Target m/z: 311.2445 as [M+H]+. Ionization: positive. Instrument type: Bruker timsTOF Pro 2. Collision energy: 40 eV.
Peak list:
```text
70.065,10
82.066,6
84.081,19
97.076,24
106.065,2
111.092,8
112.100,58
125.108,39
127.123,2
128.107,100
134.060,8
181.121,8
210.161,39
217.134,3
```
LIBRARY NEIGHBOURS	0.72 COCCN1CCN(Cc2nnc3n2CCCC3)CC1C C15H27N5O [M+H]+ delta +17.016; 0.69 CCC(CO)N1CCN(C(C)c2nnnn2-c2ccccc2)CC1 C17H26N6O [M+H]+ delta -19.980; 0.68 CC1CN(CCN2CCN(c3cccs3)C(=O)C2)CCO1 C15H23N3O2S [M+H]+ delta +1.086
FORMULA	C16H30N4O2
SMILES	CC1COCCN1CCN1CCN(CC(=O)NC2CC2)CC1
NAME	N-cyclopropyl-2-{4-[2-(3-methylmorpholin-4-yl)ethyl]piperazin-1-yl}acetamide
